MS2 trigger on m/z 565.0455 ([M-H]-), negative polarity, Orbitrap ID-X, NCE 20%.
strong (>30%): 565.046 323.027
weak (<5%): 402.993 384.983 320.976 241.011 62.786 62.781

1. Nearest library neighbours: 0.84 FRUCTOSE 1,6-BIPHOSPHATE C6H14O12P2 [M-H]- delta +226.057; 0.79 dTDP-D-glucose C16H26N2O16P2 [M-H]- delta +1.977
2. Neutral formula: C15H24N2O17P2
3. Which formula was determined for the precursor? C15H23N2O17P2-
4. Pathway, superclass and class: Carbohydrates > Aminosugars and aminoglycosides > Aminosugars
5. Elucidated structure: O=c1ccn(C2OC(COP(=O)(O)OP(=O)(O)OC3OC(CO)C(O)C(O)C3O)C(O)C2O)c(=O)[nH]1
6. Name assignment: UDP-D-glucose
7. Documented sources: Streptomyces hygroscopicus, Homo sapiens, among others
